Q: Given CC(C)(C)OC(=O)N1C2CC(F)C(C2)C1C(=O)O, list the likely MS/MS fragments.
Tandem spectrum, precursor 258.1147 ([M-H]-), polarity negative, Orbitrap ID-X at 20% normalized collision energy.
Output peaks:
mz,intensity
138.056,12
158.062,17
164.035,3
258.115,100
